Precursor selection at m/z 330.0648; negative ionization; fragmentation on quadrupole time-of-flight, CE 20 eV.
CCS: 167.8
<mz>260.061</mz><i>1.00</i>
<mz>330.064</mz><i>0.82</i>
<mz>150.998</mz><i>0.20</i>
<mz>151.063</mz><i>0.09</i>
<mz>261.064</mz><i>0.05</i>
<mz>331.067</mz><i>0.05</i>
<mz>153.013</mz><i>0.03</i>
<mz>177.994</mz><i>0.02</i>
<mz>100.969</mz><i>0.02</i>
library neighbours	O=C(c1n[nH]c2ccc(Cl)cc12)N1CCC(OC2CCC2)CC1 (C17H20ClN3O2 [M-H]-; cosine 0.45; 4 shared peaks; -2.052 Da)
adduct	[M-H]-
formula	C12H12F3N5OS
precursor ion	C12H11F3N5OS-
smiles	O=C(NCCCc1nc[nH]n1)c1cccnc1SC(F)(F)F
